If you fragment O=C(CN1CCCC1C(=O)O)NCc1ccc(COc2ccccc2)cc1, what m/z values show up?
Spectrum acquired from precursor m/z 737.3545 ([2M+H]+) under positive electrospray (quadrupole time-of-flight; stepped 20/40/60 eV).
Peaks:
369.1813=100 (C21H25N2O4+); 128.0708=40 (C6H10NO2+); 323.1743=31 (C20H23N2O2+); 275.1410=13 (C15H19N2O3+); 197.0961=7 (C14H13O+); 100.0759=5 (C5H10NO+); 229.1347=3 (C14H17N2O+)
CCS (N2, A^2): 260.3
